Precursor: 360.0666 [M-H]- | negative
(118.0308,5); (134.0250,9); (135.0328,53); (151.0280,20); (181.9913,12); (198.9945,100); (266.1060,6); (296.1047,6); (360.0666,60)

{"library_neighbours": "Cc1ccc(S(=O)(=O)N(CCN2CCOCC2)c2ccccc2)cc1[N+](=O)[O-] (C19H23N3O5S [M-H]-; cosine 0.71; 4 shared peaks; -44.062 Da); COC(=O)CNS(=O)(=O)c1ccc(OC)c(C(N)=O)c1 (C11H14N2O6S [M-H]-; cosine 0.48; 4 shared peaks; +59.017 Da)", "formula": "C16H15N3O5S", "fragments": "198.9945 C7H5NO4S-; 181.9913 C7H4NO3S-; 135.0328 C7H5NO2-", "name": "(2S)-1-(4-methyl-3-nitrobenzenesulfonyl)-2,3-dihydro-1H-indole-2-carboxamide", "smiles": "c1c(S(=O)(=O)N2c3ccccc3CC2C(N)=O)ccc(C)c1[N+](=O)[O-]", "instrument": "Bruker timsTOF Pro 2", "collision_energy": "20 eV", "ccs": "176.2"}
